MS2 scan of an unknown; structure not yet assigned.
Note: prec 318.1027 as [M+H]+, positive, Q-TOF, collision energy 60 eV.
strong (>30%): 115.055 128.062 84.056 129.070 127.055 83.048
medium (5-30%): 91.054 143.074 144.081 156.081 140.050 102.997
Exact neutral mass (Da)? 317.0946
Formula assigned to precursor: C14H16N5O2S+
For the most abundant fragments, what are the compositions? 128.062 C10H8+, 115.055 C9H7+, 84.056 C3H6N3+
Formula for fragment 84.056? C3H6N3+
m/z 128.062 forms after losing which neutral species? C4H8N5O2S
Which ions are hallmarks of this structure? 91.054 = benzyl/tropylium
Top-ranked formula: C14H15N5O2S
DBE: 10
Functional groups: nitrile; sulfonamide; benzene ring; pyrrolidine
Assigned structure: Cn1cnnc1S(=O)(=O)N1CC(C#N)C(c2ccccc2)C1
